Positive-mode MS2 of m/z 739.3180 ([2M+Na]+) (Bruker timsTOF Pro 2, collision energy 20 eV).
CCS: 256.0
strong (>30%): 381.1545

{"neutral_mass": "358.1641", "formula": "C18H22N4O4"}
